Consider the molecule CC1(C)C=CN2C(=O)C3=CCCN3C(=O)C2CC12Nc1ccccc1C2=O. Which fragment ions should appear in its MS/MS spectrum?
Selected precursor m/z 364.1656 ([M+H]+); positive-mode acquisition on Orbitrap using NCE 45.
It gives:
123.055,3 <C6H7N2O+>
172.076,2 <C11H10NO+>
184.076,4 <C12H10NO+>
196.112,4 <C14H14N+>
198.091,100 <C13H12NO+>
210.055,3 <C13H8NO2+>
212.107,16 <C14H14NO+>
213.115,17 <C14H15NO+>
214.123,6 <C14H16NO+>
224.107,8 <C15H14NO+>
226.123,3 <C15H16NO+>
252.102,24 <C16H14NO2+>
267.113,11 <C16H15N2O2+>
290.092,3 <C17H12N3O2+>
308.103,9 <C17H14N3O3+>
364.166,8 <C21H22N3O3+>
